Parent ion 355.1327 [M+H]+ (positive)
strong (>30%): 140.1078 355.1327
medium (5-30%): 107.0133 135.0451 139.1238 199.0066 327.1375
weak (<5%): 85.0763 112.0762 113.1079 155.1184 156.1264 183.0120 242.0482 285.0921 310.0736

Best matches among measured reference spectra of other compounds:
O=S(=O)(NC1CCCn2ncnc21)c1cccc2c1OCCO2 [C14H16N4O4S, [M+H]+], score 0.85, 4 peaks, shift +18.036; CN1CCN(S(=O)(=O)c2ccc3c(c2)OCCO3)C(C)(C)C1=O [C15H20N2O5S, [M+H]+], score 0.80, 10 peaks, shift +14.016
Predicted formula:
C16H22N2O5S
Label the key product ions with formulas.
327.1375 C15H23N2O4S+, 140.1078 C8H14NO+, 107.0133 C6H3O2+
Proposed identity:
4-(2,3-dihydro-1,4-benzodioxine-5-sulfonyl)-1-ethyl-3,3-dimethylpiperazin-2-one
SMILES:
S(=O)(=O)(c1cccc2c1OCCO2)N1CCN(CC)C(=O)C1(C)C
Instrument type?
Bruker timsTOF Pro 2
CE:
20/40/60 eV combined
CCS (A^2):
174.6
